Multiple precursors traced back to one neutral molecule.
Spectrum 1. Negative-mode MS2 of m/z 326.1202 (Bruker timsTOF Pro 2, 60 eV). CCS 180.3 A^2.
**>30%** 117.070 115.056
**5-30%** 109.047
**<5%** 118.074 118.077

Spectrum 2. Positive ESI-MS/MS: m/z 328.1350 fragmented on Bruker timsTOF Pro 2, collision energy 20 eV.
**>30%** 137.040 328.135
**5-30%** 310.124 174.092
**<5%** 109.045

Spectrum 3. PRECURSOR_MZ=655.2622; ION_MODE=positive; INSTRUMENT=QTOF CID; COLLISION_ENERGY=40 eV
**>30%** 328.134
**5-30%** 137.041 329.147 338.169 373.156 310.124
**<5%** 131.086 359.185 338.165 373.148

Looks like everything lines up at 327.1275 from 326.1202 as [M-H]-; 327.1277 from 328.1350 as [M+H]+; 327.1275 from 655.2622 as [2M+H]+ neutral.
- Identify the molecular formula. C19H18FNO3
- Which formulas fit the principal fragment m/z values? from the [M-H]- precursor, 117.070 C9H9-; 115.056 C9H7-; 109.047 C7H6F-
- Candidate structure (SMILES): Cc1c(F)cccc1C(=O)N1CC(C(=O)O)C(c2ccccc2)C1
